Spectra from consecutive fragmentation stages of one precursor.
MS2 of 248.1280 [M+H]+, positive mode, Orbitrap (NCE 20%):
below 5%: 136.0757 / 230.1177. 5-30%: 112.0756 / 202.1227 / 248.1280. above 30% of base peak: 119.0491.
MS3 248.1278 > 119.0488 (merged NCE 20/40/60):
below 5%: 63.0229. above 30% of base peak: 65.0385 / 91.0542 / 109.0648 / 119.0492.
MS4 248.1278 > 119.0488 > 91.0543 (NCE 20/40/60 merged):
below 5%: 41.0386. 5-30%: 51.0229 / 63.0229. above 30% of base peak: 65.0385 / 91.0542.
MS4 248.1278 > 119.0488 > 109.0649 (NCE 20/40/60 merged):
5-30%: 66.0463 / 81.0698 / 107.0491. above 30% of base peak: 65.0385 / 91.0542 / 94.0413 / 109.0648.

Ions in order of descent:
C14H18NO3+ -(C6H11NO2)-> C8H7O+ -(CO)-> C7H7+
Question: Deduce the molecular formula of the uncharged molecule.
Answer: C14H17NO3
Question: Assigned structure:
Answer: c1cc(C)cc(C(=O)NC2CCC(C(=O)O)C2)c1
Question: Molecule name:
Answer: 3-(3-methylbenzamido)cyclopentane-1-carboxylic acid
